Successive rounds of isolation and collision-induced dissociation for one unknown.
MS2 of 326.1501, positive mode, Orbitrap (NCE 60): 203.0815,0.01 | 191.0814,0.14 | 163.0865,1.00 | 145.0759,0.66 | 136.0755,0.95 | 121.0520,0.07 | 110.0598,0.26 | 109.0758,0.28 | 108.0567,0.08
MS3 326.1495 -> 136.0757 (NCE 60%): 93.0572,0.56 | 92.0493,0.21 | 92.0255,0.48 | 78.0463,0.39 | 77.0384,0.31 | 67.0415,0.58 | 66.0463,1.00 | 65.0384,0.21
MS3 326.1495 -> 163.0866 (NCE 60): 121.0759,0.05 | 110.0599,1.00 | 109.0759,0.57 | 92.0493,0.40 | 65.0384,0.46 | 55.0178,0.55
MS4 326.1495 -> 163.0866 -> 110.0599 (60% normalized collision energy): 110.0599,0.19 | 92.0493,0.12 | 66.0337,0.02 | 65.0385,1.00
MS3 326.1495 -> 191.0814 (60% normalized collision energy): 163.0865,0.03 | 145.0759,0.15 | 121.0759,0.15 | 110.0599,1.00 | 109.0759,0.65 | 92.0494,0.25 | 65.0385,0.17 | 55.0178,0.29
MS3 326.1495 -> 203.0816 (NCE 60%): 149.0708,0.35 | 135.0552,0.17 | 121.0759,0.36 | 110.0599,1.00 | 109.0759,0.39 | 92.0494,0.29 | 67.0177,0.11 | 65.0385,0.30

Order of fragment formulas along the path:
C18H20N3O3+ -(C10H10N2O2)-> C8H10NO+
C18H20N3O3+ -(C9H9NO2)-> C9H11N2O+ -(C3H3N)-> C6H8NO+
C18H20N3O3+ -(C8H9NO)-> C10H11N2O2+
C18H20N3O3+ -(C7H9NO)-> C11H11N2O2+
Adduct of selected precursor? [M+H]+. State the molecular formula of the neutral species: C18H19N3O3. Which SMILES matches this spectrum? COc1ccc(N2CC(C(=O)Nc3cc(C)ccn3)CC2=O)cc1. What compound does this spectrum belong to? 1-(4-methoxyphenyl)-N-(4-methylpyridin-2-yl)-5-oxopyrrolidine-3-carboxamide.
